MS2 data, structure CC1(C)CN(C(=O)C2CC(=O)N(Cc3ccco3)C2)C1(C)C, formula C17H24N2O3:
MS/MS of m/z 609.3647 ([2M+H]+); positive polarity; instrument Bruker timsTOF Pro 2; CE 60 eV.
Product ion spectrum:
| Product m/z | Relative intensity | label |
| ---: | ---: | ---: |
| 81.0338 | 100 | C5H5O+ |
| 153.0670 | 50 | C7H9N2O2+ |
| 208.1327 | 27 |  |
| 237.1609 | 15 | C13H21N2O2+ |
| 181.0993 | 12 |  |
| 96.0435 | 9 |  |
| 141.0659 | 8 |  |
| 167.0844 | 6 |  |
